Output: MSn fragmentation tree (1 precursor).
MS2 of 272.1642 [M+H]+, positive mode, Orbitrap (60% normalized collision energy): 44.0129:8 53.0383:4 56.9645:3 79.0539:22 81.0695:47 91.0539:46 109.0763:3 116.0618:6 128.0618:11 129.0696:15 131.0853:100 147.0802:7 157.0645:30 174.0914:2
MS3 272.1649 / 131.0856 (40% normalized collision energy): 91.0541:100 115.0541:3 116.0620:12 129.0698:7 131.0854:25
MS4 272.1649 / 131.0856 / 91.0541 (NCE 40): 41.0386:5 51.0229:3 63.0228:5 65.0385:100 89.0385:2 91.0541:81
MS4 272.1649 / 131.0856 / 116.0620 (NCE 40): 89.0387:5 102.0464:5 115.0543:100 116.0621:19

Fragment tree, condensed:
C17H22NO2+, minus C7H11NO2 gives C10H11+, minus C3H4 gives C7H7+
C17H22NO2+, minus C7H11NO2 gives C10H11+, minus CH3 gives C9H8+
1. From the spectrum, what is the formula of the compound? C17H21NO2
2. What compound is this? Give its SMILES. O=C(NC1CCC(O)CC1)c1ccc2c(c1)CCC=C2
